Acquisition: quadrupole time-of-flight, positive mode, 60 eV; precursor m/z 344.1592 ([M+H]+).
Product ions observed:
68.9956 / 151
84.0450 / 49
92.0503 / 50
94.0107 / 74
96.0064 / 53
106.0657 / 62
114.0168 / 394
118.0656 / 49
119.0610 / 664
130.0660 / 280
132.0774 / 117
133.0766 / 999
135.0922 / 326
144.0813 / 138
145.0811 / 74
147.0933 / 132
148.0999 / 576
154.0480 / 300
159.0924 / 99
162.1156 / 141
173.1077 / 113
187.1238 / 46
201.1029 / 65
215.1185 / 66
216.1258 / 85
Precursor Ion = C16H21F3N3O2+
Formula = C16H20F3N3O2
Rdbe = 7
Smiles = CN1CCCN(C(=O)C(C)(C)NC(=O)C(F)(F)F)c2ccccc21
